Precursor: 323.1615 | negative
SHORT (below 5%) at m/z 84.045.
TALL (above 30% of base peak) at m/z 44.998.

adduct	[M+HCOO]-
formula	C15H22N2O3
class	Organic acids and derivatives > Carboxylic acids and derivatives > Amino acids, peptides, and analogues
smiles	c1cccc(CCNC(=O)CCCNC(=O)OCC)c1
name	santacruzamate A
instrument	Orbitrap ID-X
collision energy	20% (normalized)
